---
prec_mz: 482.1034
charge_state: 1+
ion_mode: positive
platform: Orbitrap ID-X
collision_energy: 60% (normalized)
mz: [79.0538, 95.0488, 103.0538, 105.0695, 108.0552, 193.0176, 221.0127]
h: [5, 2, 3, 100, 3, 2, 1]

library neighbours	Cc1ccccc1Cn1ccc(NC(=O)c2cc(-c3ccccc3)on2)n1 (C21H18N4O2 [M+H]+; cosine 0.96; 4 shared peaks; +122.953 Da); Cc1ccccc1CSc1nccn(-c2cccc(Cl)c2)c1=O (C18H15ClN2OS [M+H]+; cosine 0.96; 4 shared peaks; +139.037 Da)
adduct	[M+H]+
formula	C23H20ClN5O3S
fragments	105.0695 C8H9+; 79.0538 C6H7+
groups	amide; methoxy; thioether; benzene ring; pyrimidine; aryl chloride
smiles	COc1ccc(NC(=O)CSc2nc3nccnc3c(=O)n2Cc2ccc(C)cc2)cc1Cl
